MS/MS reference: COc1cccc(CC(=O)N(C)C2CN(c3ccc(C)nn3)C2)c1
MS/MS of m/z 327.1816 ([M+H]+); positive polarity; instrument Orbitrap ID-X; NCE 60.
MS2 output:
**+++ (over 30%)** 148.087 [C8H10N3+]
**++ (5 to 30%)** 44.049 [C2H6N+], 70.065 [C4H8N+], 80.049 [C5H6N+], 93.044 [C5H5N2+], 95.060 [C5H7N2+], 107.060 [C6H7N2+], 121.065 [C8H9O+], 121.076 [C7H9N2+], 122.071 [C6H8N3+]
**+ (up to 5%)** 88.075, 94.065 [C6H8N+], 110.071 [C5H8N3+], 133.063 [C7H7N3+], 136.087 [C7H10N3+], 147.079 [C8H9N3+]
